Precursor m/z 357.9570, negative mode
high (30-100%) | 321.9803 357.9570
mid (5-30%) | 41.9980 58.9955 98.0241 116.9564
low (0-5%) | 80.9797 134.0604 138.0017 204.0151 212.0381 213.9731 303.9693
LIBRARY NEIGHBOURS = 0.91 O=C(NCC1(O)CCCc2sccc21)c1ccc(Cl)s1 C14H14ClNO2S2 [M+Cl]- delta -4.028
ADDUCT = [M+Cl]-
FORMULA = C11H14ClNO2S3
PRECURSOR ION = C11H14Cl2NO2S3-
FRAGMENTS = 321.9803 C11H13ClNO2S3-; 58.9955 C2H3S-; 41.9980 CNO-
GROUPS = amide, alcohol, thioether, thiophene, aryl chloride
SMILES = O=C(NCC1(O)CSCCSC1)c1ccc(Cl)s1
NAME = 5-Chloro-N-[(6-hydroxy-1,4-dithiepan-6-yl)methyl]thiophene-2-carboxamide
INSTRUMENT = Orbitrap ID-X
COLLISION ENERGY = NCE 15/20/60 merged
